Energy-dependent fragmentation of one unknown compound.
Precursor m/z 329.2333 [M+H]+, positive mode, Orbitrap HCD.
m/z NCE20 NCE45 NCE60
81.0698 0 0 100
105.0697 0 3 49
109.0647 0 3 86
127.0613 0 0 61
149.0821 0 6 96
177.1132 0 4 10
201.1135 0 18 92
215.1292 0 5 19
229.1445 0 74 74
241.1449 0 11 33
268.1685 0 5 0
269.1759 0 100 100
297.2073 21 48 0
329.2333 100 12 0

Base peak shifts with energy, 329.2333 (C19H29N4O+) first, then 81.0698 (C6H9+) at the top of the ramp.
Annotate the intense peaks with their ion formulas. 297.2073 C18H25N4+; 269.1759 C16H21N4+; 241.1449 C14H17N4+; 229.1445 C13H17N4+; 215.1292 C12H15N4+; 201.1135 C11H13N4+; 177.1132 C9H13N4+; 149.0821 C7H9N4+
Which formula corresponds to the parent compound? C19H28N4O
Structural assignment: c1cccc(C)c1Cc1nnc(N2CCCC(C)(OC)C2)n1CC
